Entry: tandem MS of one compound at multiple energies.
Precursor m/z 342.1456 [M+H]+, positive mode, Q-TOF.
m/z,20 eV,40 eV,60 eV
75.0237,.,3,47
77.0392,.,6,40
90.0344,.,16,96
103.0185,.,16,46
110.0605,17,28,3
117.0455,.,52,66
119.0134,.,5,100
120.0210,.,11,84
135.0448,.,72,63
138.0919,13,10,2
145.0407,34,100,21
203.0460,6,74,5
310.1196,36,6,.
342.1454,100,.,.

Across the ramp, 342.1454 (C18H20N3O4+) is the base peak at the low end and 119.0134 (C7H3O2+) at the high end.
1. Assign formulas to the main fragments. 310.1196 C17H16N3O3+; 203.0460 C10H7N2O3+; 145.0407 C8H5N2O+; 138.0919 C8H12NO+; 135.0448 C8H7O2+; 119.0134 C7H3O2+; 117.0455 C7H5N2+; 110.0605 C6H8NO+
2. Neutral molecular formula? C18H19N3O4
3. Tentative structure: CCc1noc(CC)c1Cc1nc(-c2cccc(C(=O)OC)c2)no1
